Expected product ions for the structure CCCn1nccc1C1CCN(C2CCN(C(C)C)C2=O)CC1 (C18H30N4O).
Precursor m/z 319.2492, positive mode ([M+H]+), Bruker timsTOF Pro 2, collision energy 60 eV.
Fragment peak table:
High [> 30 %] at m/z 94.066 [C6H8N+], 121.077 [C7H9N2+], 220.181 [C13H22N3+].
Mid [5–30 %] at m/z 80.050 [C5H6N+], 81.046 [C4H5N2+], 84.082 [C5H10N+], 95.062 [C5H7N2+], 135.093 [C8H11N2+].
